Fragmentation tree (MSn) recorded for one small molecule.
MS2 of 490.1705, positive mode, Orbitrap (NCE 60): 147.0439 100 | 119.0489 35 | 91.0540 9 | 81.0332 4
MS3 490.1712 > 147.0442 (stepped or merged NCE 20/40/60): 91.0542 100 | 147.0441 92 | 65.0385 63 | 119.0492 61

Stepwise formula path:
C24H28NO10+ -(C15H21NO8)-> C9H7O2+
Adduct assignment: [M+NH4]+. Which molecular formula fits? C24H24O10. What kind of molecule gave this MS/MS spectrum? Fatty acyl glycosides. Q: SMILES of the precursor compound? O=C(C=Cc1ccc(O)cc1)OCC1OC(OC(=Cc2ccccc2)C(=O)O)C(O)C(O)C1O.
